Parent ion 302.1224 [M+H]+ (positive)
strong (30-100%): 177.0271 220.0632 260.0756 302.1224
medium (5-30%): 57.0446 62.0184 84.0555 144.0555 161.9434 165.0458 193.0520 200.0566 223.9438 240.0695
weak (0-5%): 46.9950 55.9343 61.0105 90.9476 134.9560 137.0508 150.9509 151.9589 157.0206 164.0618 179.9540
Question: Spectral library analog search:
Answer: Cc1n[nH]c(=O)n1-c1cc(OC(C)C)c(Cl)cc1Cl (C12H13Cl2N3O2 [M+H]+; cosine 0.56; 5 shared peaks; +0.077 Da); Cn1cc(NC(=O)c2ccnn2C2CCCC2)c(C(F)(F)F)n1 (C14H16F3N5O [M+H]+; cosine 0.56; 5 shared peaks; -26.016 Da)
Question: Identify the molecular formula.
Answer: C12H14F3N5O
Question: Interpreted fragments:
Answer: 260.0756 C9H9F3N5O+; 220.0632 C9H7FN5O+; 177.0271 C6H4F3N2O+
Question: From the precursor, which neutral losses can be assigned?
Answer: C3H6 (propene) to 260.0756
Question: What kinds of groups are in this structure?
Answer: amide; pyrazole; trifluoromethyl
Question: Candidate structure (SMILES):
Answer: Cc1[nH]nc(C(F)(F)F)c1C(=O)Nc1cnn(C(C)C)c1
Question: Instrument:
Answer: Orbitrap ID-X
Question: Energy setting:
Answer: NCE 20/30/60 merged
